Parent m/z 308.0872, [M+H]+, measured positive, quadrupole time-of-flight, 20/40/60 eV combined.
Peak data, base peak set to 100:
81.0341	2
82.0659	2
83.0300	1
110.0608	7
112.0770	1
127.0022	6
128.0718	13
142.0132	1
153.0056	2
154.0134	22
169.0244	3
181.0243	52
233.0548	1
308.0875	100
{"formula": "C14H14FN3O2S", "smiles": "O=C1NCC(O)CC12CN(c1nc3cccc(F)c3s1)C2"}
